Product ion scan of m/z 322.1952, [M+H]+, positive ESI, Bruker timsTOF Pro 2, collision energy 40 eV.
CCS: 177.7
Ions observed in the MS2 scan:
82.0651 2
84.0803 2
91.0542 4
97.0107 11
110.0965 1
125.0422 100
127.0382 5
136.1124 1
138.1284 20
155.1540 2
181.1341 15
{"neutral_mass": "321.1875", "formula": "C17H27N3OS", "smiles": "C(=O)(NC1CCN(CC(=C)C)CC1)NC(C)c1ccc(C)s1"}
